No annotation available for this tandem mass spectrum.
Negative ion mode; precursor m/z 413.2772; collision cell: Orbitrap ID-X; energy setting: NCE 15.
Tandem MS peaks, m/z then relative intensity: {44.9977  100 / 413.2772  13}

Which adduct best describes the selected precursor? [M+HCOO]-. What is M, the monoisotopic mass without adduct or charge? 368.2787. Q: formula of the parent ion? C20H37N4O5-. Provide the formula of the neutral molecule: C19H36N4O3. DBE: 4. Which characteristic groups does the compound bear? tertiary amine, urea, morpholine. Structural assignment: CC(CNC(=O)NCC1(N2CCOCC2)CCCCC1)N1CCOCC1.
